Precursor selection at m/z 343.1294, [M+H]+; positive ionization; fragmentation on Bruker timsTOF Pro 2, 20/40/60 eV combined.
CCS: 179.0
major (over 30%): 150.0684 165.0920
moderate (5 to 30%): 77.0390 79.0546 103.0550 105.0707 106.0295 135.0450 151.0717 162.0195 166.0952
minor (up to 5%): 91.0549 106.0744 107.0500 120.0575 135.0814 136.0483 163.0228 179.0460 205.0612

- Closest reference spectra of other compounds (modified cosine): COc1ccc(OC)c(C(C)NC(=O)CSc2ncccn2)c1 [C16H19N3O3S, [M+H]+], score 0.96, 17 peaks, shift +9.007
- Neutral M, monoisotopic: 342.1216
- Which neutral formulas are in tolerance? C9H20F2N8S2 (+0.2 ppm), C18H18N2O5 (+1.6 ppm), C15H19FN2O6 (-1.7 ppm); 76 CHNOPSFCl formulas within 10 ppm
- Assigned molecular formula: C18H18N2O5
- Inferred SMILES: COc1ccc(OC)c(C(C)NC(=O)c2ncoc2-c2ccco2)c1
